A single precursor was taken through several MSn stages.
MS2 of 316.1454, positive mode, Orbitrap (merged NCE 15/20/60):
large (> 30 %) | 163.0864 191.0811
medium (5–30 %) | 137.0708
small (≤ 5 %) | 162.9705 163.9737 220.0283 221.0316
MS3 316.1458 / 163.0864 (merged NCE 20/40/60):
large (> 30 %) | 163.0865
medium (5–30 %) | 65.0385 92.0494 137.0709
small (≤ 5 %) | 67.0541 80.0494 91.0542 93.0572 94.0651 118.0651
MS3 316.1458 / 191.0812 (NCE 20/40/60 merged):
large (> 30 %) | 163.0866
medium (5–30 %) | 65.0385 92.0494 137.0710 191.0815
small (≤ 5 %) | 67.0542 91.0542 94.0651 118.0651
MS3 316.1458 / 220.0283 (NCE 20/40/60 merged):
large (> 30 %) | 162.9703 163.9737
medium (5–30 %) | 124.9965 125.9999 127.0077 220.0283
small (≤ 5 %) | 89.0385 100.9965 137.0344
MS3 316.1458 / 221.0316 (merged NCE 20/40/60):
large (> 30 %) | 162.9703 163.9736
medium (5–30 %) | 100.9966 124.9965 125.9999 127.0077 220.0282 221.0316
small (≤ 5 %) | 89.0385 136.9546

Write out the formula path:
C17H19FN3O2+, minus C8H8FNO gives C9H11N2O+
C17H19FN3O2+, minus C7H8FN gives C10H11N2O2+
{"adduct": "[M+H]+", "formula": "C17H18FN3O2", "smiles": "O=c1cc2c(nn1C(C)C(=O)Nc1cc(F)ccc1C)CCC2"}
